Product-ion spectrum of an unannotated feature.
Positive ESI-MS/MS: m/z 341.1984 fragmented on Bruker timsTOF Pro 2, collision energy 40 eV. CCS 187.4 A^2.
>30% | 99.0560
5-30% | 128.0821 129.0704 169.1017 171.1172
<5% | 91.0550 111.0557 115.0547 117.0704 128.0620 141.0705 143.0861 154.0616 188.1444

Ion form [M+H]+; neutral M computed as 341.1984 - 1.0073 = 340.1911.
Of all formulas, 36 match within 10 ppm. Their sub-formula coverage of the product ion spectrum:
C19H24N4O2 +3.5 ppm, 99%
C9H22F2N10O2 +4.7 ppm, 95%
C12H21FN10O +8.1 ppm, 98%
Most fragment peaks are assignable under C19H24N4O2, so it is kept (+3.5 ppm, RDBE 10).
Given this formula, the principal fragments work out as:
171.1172 C13H15+, loss of C6H10N4O2
169.1017 C13H13+, loss of C6H12N4O2
143.0861 C11H11+, loss of C8H14N4O2
141.0705 C11H9+, loss of C8H16N4O2
129.0704 C10H9+, loss of C9H16N4O2
128.0821 C5H10N3O+, loss of C14H15NO
99.0560 C4H7N2O+, loss of C15H18N2O
Putative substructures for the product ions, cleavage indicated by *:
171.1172 *C1C2CCC1Cc1ccccc1C2
169.1017 *C1C2CCC1Cc1ccccc1C2
128.0821 *NCCc1nc(C)no1
99.0560 *Cc1nc(C)no1
Conclusion: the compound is Cc1noc(CCNC(=O)NC2C3CCC2Cc2ccccc2C3)n1, formula C19H24N4O2.
